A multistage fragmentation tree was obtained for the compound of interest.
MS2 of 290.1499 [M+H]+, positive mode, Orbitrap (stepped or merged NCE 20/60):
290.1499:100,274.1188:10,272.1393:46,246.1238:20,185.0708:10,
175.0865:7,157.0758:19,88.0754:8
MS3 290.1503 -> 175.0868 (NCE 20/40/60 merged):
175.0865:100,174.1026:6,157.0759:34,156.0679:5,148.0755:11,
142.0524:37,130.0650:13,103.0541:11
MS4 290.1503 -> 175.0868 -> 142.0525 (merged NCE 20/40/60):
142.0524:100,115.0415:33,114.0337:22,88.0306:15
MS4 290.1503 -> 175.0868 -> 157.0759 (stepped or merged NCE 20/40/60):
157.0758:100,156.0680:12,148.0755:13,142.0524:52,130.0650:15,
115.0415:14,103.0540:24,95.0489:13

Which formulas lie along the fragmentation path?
C15H20N3O3+ -(C5H9NO2)-> C10H11N2O+ -(CH5O)-> C9H6N2+
C15H20N3O3+ -(C5H9NO2)-> C10H11N2O+ -(H2O)-> C10H9N2+
formula	C15H19N3O3
smiles	C(C)(O)c1cc(C)cn2c(=O)cc(N3CCOCC3)nc12
